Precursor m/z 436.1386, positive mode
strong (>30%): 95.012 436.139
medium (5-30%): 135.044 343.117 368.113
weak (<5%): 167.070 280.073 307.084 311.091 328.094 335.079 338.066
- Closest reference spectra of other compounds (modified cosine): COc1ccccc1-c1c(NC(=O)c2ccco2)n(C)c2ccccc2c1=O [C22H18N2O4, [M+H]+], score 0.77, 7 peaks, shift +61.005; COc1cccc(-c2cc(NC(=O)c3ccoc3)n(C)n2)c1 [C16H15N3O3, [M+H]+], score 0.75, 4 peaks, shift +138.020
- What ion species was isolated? [M+H]+
- Candidate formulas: C11H24Cl2FN9O4 (+0.2 ppm), C22H23F2NO4S (-0.6 ppm), C24H21NO7 (-1.1 ppm); 106 CHNOPSFCl formulas within 5 ppm
- What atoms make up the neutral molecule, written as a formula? C24H21NO7
- Functional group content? amide; methoxy; benzene ring; furan
- Please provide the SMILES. COc1cc(-c2c(NC(=O)c3ccco3)oc3c(C)cccc3c2=O)cc(OC)c1OC
- MS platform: Orbitrap ID-X
- Collision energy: NCE 20/45/60 merged
